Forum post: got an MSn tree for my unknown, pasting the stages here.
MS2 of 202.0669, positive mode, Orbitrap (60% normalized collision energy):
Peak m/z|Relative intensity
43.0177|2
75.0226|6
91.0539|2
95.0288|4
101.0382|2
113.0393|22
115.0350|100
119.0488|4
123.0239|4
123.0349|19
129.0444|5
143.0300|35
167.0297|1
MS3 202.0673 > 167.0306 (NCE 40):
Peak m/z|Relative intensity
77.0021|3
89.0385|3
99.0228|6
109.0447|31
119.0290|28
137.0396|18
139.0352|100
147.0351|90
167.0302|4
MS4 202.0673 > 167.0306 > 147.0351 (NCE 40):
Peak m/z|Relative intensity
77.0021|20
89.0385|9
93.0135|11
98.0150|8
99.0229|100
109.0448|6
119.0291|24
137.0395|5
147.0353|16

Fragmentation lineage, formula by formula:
C9H10F2NO2+ -(H5NO)-> C9H5F2O+
Q: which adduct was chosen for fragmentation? [M+H]+. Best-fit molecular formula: C9H9F2NO2. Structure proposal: NC(CC(=O)O)c1ccc(F)cc1F. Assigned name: (3R)-3-amino-3-(2,4-difluorophenyl)propanoic acid.
